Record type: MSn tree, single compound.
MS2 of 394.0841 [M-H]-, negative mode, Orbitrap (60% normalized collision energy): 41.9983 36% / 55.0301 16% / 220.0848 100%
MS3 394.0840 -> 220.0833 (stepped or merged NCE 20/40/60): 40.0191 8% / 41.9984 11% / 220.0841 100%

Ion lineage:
C17H18Cl2N5O2- -(C8H8Cl2)-> C9H10N5O2-
Q: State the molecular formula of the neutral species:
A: C17H19Cl2N5O2
Q: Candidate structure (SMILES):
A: Cc1nnc(CNC(=O)C2CCCN2C(=O)c2cc(Cl)ccc2Cl)n1C
